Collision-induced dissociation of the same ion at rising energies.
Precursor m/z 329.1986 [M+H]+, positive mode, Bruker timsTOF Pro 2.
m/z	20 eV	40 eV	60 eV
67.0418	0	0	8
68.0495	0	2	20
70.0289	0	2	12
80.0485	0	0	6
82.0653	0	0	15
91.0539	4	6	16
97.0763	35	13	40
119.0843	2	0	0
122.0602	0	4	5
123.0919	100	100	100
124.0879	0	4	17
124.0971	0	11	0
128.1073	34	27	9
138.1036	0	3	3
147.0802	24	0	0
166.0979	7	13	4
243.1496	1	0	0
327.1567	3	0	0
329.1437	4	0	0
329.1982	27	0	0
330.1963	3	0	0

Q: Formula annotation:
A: C18H24N4O2
Q: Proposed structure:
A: C=CCOc1ccccc1CNC(=O)NC(C)c1cn(C)nc1C
Q: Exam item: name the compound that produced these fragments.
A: 3-[1-(1,3-dimethyl-1H-pyrazol-4-yl)ethyl]-1-{[2-(prop-2-en-1-yloxy)phenyl]methyl}urea
